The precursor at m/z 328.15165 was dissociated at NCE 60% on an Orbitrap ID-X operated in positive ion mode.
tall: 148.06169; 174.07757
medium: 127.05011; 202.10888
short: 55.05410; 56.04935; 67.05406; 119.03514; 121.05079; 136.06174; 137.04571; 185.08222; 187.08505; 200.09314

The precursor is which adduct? [M+H]+. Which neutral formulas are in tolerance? C15H17N7O2 (0.0 ppm), C12H26NO7P (-1.0 ppm), C15H25N3OS2 (+1.4 ppm), C12H18FN7O3 (-3.5 ppm), C20H22FNS (-4.1 ppm); 22 CHNOPSFCl formulas within 5 ppm. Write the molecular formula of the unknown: C15H17N7O2. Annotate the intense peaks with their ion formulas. 202.10888 C10H12N5+, 174.07757 C8H8N5+, 148.06169 C6H6N5+, 127.05011 C5H7N2O2+, 67.05406 C5H7+. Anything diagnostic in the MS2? 136.06174 = protonated adenine. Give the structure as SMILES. c1(OC)cnc(OC2CCN(c3ncnc4nc[nH]c34)CC2)nc1.
